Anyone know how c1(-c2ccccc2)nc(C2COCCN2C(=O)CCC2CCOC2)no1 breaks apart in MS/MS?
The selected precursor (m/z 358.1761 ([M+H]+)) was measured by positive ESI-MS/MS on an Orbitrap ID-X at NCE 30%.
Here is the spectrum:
[86.0599, 100] C4H8NO+;[83.0490, 27] C5H7O+;[232.1081, 22] C12H14N3O2+;[127.0752, 13] C7H11O2+;[81.0698, 12] C6H9+;[109.0647, 8] C7H9O+;[147.0915, 7] C9H11N2+;[105.0334, 4] C7H5O+
